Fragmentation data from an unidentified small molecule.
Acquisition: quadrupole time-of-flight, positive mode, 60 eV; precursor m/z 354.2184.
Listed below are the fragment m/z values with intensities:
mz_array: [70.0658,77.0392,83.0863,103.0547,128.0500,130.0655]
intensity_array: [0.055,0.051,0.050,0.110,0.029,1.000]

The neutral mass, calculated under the [M+H]+ assumption, is 354.2184 - 1.0073 = 353.2111 Da.
My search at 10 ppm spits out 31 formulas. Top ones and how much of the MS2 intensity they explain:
C21H27N3O2 +2.3 ppm, 100%
C26H27N -9.1 ppm, 100%
C17H23N9 +9.9 ppm, 100%
Fragment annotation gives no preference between C21H27N3O2 and C26H27N; C21H27N3O2 is the formula (+2.3 ppm, RDBE 10).
Proposed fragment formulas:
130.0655 C9H8N+, loss of C12H20N2O2
83.0863 C6H11+, loss of C15H17N3O2
77.0392 C6H5+, loss of C15H23N3O2; phenyl
70.0658 C4H8N+, loss of C17H20N2O2; pyrrolinium (proline/pyrrolidine immonium)
Answer: C21H27N3O2, O=C(NCc1cc2ccccc2[nH]1)C1CCCN1C(=O)C1CCCCC1
